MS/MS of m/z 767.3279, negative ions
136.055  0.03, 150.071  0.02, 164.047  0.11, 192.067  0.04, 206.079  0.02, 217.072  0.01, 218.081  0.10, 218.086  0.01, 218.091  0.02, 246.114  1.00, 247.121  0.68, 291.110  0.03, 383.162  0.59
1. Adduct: [2M-H]-
2. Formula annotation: C21H24N2O5
3. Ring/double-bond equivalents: 11
4. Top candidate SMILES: CCOc1cc(C(=O)N2CCC(C(=O)O)CC2)ccc1OCc1cccnc1
5. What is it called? 1-{3-ethoxy-4-[(pyridin-3-yl)methoxy]benzoyl}piperidine-4-carboxylic acid
6. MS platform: Bruker timsTOF Pro 2
7. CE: 60 eV
8. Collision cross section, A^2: 273.0
